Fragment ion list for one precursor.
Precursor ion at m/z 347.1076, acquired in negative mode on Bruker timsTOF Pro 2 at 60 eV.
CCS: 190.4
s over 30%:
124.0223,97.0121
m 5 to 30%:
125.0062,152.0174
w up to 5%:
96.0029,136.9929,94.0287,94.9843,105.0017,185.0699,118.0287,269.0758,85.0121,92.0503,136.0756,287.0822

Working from [M-H]-: M = 347.1076 + 1.0073 = 348.1149 Da.
92 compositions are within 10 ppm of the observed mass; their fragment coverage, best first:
C10H20N8O2S2 -0.5 ppm, 100%
C17H20N2O4S +1.4 ppm, 100%
C14H21FN2O5S -1.9 ppm, 100%
Equally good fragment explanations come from C17H20N2O4S and C10H20N8O2S2. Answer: C17H20N2O4S, with +1.4 ppm error and RDBE 9.
Candidate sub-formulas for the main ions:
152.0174 C7H6NOS-, loss of C10H13NO3
125.0062 C6H5OS-, loss of C11H14N2O3
124.0223 C6H6NS-, loss of C11H13NO4
97.0121 C5H5S-, loss of C12H14N2O4
Explained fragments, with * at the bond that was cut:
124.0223 *Nc1cc(CC)c(*)s1
Identified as methyl 3-ethyl-5-[2-oxo-6-(propan-2-yl)-1,2-dihydropyridine-3-amido]thiophene-2-carboxylate (C17H20N2O4S); SMILES: CCc1cc(NC(=O)c2ccc(C(C)C)[nH]c2=O)sc1C(=O)OC
